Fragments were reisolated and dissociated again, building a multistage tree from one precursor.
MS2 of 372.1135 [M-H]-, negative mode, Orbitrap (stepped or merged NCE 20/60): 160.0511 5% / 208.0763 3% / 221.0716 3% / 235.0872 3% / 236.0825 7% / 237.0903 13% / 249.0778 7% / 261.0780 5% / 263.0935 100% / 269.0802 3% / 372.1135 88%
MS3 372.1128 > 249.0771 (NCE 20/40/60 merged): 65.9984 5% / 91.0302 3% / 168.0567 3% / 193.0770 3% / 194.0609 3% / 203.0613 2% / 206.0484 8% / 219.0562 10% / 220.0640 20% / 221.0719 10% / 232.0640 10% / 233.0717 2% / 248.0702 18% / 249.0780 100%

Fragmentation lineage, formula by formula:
C17H18N5O3S- -(C3H9NO2S)-> C14H9N4O-
formula	C17H19N5O3S
name	N~6~,N~6~-DIMETHYL-9-OXO-2-PHENYL-5,7,8,9-TETRAHYDROPYRAZOLO[1,5-A]PYRIDO[3,4-D]PYRIMIDINE-6(1H)-SULFONAMIDE
smiles	CN(C)S(=O)(=O)N1CCc2c(nc3cc(-c4ccccc4)[nH]n3c2=O)C1
